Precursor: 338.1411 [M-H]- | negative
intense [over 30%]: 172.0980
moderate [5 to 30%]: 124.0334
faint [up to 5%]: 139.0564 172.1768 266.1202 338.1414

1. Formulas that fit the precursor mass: C17H22FNO5 (+0.5 ppm), C15H27F2NOS2 (-5.4 ppm), C17H25NO4S (-6.1 ppm), C14H26FNO5S (-9.4 ppm); 46 CHNOPSFCl formulas within 10 ppm
2. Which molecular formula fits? C17H22FNO5
3. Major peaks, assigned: 172.0980 C8H14NO3-, 124.0334 C7H5FO-
4. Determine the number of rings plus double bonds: 7
5. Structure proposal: COc1ccc(CC(=O)N(CCC(=O)O)CC2CCCO2)cc1F
6. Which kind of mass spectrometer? Bruker timsTOF Pro 2
7. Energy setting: 20/40/60 eV combined
8. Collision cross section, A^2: 184.5
